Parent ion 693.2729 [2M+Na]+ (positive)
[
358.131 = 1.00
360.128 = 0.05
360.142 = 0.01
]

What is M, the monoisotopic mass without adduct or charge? 335.1416
Molecular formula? C15H21N5O2S
MS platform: Bruker timsTOF Pro 2
Which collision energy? 40 eV
CCS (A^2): 248.5
